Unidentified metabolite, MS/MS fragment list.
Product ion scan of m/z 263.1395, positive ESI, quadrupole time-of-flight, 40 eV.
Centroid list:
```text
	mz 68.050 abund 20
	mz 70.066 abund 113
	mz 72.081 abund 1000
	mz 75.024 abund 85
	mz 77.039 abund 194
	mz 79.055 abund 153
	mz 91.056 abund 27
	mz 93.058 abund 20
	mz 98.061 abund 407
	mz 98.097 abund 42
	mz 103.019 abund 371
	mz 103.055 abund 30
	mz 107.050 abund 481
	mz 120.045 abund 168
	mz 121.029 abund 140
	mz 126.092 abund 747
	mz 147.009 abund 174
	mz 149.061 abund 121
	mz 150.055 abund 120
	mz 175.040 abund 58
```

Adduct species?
[M+H]+
Identify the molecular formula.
C14H18N2O3
How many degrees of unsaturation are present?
7
Identify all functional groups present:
amide, benzene ring
Putative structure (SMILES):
CN(C(=O)CCOc1ccc(C(N)=O)cc1)C1CC1
